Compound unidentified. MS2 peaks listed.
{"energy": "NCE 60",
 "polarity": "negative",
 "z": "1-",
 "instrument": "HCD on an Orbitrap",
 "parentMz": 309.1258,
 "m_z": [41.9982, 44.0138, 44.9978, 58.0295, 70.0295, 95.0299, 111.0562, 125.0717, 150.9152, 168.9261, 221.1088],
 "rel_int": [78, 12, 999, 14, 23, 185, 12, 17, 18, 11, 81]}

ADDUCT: [M+HCOO]-
FRAGMENTS: 95.0299 C6H4F-, 41.9982 CNO-
DIAGNOSTIC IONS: 41.9982 = cyanate
FORMULA: C14H17FN2O2
RDBE: 7
SMILES: CC(=O)N1CCC(NC(=O)c2ccc(F)cc2)CC1
